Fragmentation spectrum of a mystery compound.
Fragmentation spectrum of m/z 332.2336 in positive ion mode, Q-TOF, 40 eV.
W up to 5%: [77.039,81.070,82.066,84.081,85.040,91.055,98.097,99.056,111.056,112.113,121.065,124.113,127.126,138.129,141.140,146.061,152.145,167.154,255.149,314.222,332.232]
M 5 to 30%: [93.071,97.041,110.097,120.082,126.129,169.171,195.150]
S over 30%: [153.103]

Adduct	[M+H]+
Neutral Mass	331.2260
Precursor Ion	C19H30N3O2+
Fragments	195.150 C11H19N2O+; 169.171 C10H21N2+; 153.103 C8H13N2O+
Formula	C19H29N3O2
Rdbe	7
Smiles	c1cccc(CO)c1CNC(=O)N1CCC2CCC(C1)N2C(C)C
